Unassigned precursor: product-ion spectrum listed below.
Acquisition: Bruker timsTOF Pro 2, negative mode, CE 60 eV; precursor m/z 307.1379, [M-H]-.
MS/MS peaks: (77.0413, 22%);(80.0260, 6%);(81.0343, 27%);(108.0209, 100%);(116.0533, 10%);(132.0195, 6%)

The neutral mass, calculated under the [M-H]- assumption, is 307.1379 + 1.0073 = 308.1452 Da.
Formula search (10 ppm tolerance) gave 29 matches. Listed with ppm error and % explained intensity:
C15H18F2N4O +1.0 ppm, 100%
C12H19F3N4O2 -2.7 ppm, 96%
C13H23F2N2O2P -4.4 ppm, 96%
C14H23ClF2N2O -4.9 ppm, 96%
Top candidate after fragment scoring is C15H18F2N4O at +1.0 ppm with RDBE 8.
Breaking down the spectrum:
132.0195 C6H2N3O-, loss of C9H15F2N
108.0209 C4H2N3O-, loss of C11H15F2N
Spectrum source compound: CC(c1ccccc1)N(C)C(=O)Nc1cnn(CC(F)F)c1, C15H18F2N4O.
